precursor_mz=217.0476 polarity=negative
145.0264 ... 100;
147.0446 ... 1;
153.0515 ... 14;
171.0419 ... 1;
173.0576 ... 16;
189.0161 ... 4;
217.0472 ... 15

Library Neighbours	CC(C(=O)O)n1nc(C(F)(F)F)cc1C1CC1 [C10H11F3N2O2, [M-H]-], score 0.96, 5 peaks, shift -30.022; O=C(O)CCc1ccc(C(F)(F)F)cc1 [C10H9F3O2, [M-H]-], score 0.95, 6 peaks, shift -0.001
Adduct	[M-H]-
Formula	C10H9F3O2
Groups	carboxylic acid, benzene ring, trifluoromethyl
Smiles	O=C(O)CCc1cccc(C(F)(F)F)c1
Instrument	Orbitrap ID-X
Collision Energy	30% (normalized)
